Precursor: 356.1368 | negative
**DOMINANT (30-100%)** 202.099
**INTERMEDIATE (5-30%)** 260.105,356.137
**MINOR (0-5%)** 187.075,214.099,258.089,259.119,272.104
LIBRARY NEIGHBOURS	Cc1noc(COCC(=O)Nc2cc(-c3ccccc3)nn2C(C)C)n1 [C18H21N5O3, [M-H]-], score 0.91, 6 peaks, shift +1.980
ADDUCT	[M-H]-
FORMULA	C17H19N5O4
SMILES	c1c(OC)cccc1-c1cc(NC(=O)COCc2nc(C)no2)n(C)n1
INSTRUMENT	Bruker timsTOF Pro 2
COLLISION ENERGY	20 eV
CCS	208.7
